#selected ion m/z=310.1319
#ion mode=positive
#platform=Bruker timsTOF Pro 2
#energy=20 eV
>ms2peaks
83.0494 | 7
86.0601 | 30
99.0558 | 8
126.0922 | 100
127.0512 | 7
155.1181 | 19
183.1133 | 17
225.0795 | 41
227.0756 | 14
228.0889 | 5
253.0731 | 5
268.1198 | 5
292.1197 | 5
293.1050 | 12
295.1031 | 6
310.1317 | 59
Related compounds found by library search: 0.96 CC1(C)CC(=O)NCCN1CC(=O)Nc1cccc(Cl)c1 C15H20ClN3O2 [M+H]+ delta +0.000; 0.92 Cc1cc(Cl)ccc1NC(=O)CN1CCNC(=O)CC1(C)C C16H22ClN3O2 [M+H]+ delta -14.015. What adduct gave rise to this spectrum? [M+H]+. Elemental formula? C15H20ClN3O2. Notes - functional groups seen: amide, lactam, tertiary amine, benzene ring, aryl chloride. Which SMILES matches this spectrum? CC1(C)CC(=O)NCCN1CC(=O)Nc1ccc(Cl)cc1. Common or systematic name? N-(4-chlorophenyl)-2-(7,7-dimethyl-5-oxo-1,4-diazepan-1-yl)acetamide.
